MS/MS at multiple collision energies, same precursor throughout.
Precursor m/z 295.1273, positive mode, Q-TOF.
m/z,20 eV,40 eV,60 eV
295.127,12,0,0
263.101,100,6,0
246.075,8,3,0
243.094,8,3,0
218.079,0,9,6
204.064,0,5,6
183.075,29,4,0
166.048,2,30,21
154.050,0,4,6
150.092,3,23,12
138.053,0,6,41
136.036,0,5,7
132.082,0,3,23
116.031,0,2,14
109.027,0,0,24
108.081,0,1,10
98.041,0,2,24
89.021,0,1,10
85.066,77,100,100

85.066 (C5H9O+) becomes the base peak at high energy, while 263.101 (C11H14F3N2O2+) holds that role at low energy.
Adduct: [M+H]+
Fragments: 263.101 C11H14F3N2O2+, 183.075 C6H10F3N2O+, 166.048 C6H7F3NO+, 150.092 C9H12NO+, 138.053 C5H7F3N+, 116.031 C5H4F2N+, 109.027 C4H4F3+, 108.081 C7H10N+
Formula: C12H17F3N2O3
Smiles: COC1(C(=O)N2CC(C(N)=O)C(C(F)(F)F)C2)CCC1
